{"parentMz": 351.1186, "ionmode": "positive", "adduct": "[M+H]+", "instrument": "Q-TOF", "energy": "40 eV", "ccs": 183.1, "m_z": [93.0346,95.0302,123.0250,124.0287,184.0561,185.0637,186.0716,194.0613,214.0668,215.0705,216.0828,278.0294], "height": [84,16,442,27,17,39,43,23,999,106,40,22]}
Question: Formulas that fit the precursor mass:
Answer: C14H26ClF3S2 (-0.9 ppm), C17H19FN2O3S (+3.7 ppm), C28H14 (+5.1 ppm); 103 CHNOPSFCl formulas within 10 ppm
Question: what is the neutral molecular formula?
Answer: C17H19FN2O3S
Question: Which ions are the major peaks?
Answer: 216.0828 C13H11FNO+; 214.0668 C13H9FNO+; 186.0716 C12H9FN+; 123.0250 C7H4FO+
Question: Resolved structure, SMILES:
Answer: CC(C)N(C)S(=O)(=O)c1ccc(NC(=O)c2ccccc2F)cc1
